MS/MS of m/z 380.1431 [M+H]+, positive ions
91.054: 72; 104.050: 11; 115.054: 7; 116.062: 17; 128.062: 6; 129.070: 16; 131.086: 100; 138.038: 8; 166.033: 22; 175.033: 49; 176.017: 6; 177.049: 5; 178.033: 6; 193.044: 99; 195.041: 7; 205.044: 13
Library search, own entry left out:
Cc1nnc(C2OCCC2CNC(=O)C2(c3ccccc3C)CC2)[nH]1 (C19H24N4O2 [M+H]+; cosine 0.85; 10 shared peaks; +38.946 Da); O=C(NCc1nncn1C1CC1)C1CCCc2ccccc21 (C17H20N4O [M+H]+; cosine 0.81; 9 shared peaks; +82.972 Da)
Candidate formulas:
C21H21N3O2S (+1.0 ppm), C16H22ClN7S (+3.2 ppm), C14H18FN9OS (+5.1 ppm), C17H27ClFNO3S (-6.9 ppm); 114 CHNOPSFCl formulas within 10 ppm
Which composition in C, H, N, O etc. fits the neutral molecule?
C21H21N3O2S
Which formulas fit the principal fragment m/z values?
205.044 C10H9N2OS+, 193.044 C9H9N2OS+, 175.033 C9H7N2S+, 131.086 C10H11+, 129.070 C10H9+, 116.062 C9H8+, 104.050 C7H6N+, 91.054 C7H7+
Are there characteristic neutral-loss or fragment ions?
91.054 = benzyl/tropylium
Structure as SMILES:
O=C(COc1ncnc2sc3c(c12)CCC3)NC1CCCc2ccccc21
Instrument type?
Bruker timsTOF Pro 2
Energy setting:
60 eV
CCS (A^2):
199.3
